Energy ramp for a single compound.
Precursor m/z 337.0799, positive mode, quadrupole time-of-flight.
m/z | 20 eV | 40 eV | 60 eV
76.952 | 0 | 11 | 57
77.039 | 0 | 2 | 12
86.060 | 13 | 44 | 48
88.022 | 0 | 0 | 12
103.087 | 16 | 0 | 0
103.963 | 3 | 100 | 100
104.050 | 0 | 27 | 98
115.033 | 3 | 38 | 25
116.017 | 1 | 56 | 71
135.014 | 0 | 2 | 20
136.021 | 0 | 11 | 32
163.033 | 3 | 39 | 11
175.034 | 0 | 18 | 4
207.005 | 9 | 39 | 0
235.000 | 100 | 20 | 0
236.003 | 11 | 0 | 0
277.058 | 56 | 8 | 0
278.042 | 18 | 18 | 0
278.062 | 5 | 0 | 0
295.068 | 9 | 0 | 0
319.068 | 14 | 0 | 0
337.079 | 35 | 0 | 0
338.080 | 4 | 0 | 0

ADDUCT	[M+H]+
FORMULA	C14H16N4O2S2
SMILES	CC(=O)NCCNC(=O)CSc1nc(-c2ccccc2)ns1
